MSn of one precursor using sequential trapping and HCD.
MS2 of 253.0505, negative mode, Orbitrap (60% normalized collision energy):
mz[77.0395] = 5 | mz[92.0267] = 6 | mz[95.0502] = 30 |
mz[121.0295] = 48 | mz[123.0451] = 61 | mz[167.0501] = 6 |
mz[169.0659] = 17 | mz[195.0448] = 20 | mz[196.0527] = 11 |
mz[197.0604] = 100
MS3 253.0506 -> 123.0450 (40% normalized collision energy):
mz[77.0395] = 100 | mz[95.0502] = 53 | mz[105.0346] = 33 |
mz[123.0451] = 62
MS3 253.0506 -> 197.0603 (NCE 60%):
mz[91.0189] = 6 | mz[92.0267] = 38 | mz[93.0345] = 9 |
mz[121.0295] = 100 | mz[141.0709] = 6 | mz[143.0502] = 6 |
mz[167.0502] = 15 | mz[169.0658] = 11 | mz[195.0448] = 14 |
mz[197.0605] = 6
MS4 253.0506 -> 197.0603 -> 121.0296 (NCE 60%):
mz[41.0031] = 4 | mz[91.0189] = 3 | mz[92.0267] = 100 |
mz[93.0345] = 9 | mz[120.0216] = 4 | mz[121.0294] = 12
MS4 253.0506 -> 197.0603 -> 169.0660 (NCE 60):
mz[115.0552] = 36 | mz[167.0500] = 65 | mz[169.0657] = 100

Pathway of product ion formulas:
C15H9O4- -(C2O2)-> C13H9O2- -(CO)-> C12H9O-
What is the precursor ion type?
[M-H]-
Composition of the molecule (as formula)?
C15H10O4
What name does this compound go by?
3,4'-DIHYDROXYFLAVONE
Enter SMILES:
O=c1c(O)c(-c2ccc(O)cc2)oc2ccccc12
